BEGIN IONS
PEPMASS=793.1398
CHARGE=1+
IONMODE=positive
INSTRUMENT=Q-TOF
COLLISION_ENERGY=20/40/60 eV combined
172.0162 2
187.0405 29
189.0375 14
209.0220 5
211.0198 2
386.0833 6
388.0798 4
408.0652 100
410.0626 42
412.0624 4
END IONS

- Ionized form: [2M+Na]+
- Give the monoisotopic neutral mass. 385.0751
- Based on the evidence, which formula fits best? C17H20ClNO5S
- Total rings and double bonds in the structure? 8
- Functional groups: methoxy, aniline nitrogen, sulfonamide, benzene ring, aryl chloride
- Structure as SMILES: O=S(=O)(Nc1cc(OC)c(Cl)cc1OC)c1ccc(OC)c(CC)c1
